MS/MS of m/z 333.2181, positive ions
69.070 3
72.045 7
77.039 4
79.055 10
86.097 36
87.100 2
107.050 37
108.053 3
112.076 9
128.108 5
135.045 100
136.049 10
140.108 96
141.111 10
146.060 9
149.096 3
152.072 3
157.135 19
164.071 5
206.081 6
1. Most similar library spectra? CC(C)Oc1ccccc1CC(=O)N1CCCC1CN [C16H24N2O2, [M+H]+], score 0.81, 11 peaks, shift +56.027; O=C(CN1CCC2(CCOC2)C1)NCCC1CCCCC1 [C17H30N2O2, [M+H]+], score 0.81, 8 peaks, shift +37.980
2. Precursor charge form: [M+H]+
3. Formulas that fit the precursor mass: C17H33O4P (-2.5 ppm), C19H28N2O3 (+2.5 ppm), C19H31ClF2 (+7.8 ppm); 19 CHNOPSFCl formulas within 10 ppm
4. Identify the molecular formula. C19H28N2O3
5. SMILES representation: c1(OC(C)C)ccccc1CC(=O)NCCC(=O)N1CCCCC1
6. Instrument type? Bruker timsTOF Pro 2
7. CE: 40 eV
8. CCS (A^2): 184.0
